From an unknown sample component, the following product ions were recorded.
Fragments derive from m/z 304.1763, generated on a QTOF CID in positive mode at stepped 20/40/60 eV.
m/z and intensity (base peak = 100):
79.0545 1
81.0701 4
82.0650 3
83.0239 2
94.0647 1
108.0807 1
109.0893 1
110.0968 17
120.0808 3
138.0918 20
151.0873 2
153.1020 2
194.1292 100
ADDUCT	[M+H]+
NEUTRAL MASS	303.1695
FORMULA	C15H21N5O2
GROUPS	tertiary amine, piperidine
SMILES	Cc1noc(C2CCN(C(C)c3nc(C4CC4)no3)CC2)n1
